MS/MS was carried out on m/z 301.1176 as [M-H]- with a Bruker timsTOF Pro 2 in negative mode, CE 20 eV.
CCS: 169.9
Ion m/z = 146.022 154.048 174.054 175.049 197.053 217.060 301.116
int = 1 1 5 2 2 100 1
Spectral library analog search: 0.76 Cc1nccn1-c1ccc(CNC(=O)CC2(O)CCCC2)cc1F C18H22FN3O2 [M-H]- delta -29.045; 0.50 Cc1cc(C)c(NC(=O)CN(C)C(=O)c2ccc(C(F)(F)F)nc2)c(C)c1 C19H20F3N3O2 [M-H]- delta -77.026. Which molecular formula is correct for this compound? C14H17F3N2O2. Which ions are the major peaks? 217.060 C9H8F3N2O-. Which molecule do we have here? 2-(1-hydroxycyclopentyl)-N-{[6-(trifluoromethyl)pyridin-2-yl]methyl}acetamide. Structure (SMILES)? O=C(CC1(O)CCCC1)NCc1cccc(C(F)(F)F)n1.
